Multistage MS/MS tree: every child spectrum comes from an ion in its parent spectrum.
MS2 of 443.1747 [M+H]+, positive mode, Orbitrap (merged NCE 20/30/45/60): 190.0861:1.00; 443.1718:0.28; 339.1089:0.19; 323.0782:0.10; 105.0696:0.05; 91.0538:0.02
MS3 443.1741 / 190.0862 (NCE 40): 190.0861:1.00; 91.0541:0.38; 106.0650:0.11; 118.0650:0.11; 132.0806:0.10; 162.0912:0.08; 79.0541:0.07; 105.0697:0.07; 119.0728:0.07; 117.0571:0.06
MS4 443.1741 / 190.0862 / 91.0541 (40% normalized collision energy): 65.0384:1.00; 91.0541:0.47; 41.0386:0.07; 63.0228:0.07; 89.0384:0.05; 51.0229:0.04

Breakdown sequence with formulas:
C22H27N4O4S+, minus C11H15N3O2S gives C11H12NO2+
1. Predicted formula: C22H26N4O4S
2. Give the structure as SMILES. O=C(NCCN1c2ccccc2N(C2CC2)S1(=O)=O)c1ccc(N2CCOCC2)cc1
